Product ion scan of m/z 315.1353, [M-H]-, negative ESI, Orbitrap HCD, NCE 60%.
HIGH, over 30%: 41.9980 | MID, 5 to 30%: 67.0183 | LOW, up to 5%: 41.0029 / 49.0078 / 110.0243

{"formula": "C17H20N2O4", "smiles": "c1coc(C(=O)NCCNC(=O)c2cccc(OCCC)c2)c1"}
